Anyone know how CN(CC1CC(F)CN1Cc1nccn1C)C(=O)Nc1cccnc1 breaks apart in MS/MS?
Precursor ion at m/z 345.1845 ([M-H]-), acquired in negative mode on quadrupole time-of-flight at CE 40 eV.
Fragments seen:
pic 162.067 / 21 C8H8N3O-
pic 136.087 / 3 C7H10N3-
pic 119.023 / 3
pic 93.046 / 100 C5H5N2-
pic 81.046 / 6 C4H5N2-
CCS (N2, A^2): 181.9
